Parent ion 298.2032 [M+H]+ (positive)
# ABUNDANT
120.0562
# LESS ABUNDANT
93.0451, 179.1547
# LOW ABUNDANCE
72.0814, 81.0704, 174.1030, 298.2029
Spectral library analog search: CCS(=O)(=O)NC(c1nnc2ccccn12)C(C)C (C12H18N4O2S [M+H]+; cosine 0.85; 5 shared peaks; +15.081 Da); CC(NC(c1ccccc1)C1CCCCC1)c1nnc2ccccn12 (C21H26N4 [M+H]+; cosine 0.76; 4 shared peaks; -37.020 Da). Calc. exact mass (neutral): 297.1953. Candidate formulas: C17H23N5 (+1.9 ppm), C9H27N7O2S (+4.1 ppm), C14H29F2NOS (+7.2 ppm), C10H28N5O3P (+9.9 ppm); 13 CHNOPSFCl formulas within 10 ppm. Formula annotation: C17H23N5. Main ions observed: 179.1547 C11H19N2+; 120.0562 C6H6N3+; 93.0451 C5H5N2+. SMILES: CC(C)C(NC1CCCC(C#N)C1)c1nnc2ccccn12. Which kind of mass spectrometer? Bruker timsTOF Pro 2. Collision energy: 20/40/60 eV combined. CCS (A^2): 169.6.
